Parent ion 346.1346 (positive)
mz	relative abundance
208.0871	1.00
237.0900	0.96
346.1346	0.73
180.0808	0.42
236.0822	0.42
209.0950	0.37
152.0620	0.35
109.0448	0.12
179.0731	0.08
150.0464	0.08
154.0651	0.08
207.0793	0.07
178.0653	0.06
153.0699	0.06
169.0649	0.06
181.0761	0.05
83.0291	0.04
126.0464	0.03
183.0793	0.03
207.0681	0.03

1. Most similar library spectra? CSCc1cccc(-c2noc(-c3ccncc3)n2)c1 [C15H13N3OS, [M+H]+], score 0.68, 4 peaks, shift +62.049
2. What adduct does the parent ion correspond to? [M+H]+
3. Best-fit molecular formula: C21H16FN3O
4. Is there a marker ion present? 109.0448 = fluorobenzyl
5. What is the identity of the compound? LolCDE-IN-1
6. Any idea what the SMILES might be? c1cc(OCc2ccc(F)cc2)cc(-c2[nH]ncc2-c2ccncc2)c1
7. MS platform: Orbitrap ID-X, MSn scans merged into one pseudo-MS2
8. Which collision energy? NCE 20/40/45/60 merged
